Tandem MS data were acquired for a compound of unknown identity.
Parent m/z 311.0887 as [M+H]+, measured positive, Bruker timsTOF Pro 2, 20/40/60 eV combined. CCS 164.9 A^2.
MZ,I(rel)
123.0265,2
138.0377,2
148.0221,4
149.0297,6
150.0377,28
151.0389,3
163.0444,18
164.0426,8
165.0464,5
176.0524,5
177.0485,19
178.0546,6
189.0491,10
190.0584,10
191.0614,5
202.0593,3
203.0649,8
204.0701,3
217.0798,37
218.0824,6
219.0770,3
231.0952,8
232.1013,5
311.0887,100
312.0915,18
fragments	217.0798 C12H13N2S+; 177.0485 C9H9N2S+; 150.0377 C8H8NS+
formula	C14H18N2O2S2
smiles	Cc1cccc2nc(N3CCCC3CS(C)(=O)=O)sc12
name	2-[(2R)-2-(methanesulfonylmethyl)pyrrolidin-1-yl]-7-methyl-1,3-benzothiazole
